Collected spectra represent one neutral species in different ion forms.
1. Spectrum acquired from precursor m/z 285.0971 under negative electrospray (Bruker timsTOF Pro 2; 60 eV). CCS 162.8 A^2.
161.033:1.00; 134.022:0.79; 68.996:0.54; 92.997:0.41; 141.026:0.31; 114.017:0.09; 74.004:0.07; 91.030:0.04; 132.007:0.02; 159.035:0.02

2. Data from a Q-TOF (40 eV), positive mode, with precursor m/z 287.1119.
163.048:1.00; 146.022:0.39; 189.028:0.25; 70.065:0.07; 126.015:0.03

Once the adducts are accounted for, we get 286.1044 from 285.0971 as [M-H]-; 286.1046 from 287.1119 as [M+H]+.
{"formula": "C12H13F3N4O", "fragments": "from the [M-H]- precursor, 161.033 C6H4F3N2-, 141.026 C6H3F2N2-, 91.030 C5H3N2-, 74.004 C5N-, 68.996 CF3-", "smiles": "CC(C)(C#N)CNC(=O)Nc1cc(C(F)(F)F)ccn1", "name": "3-(2-cyano-2,2-dimethylethyl)-1-[4-(trifluoromethyl)pyridin-2-yl]urea"}
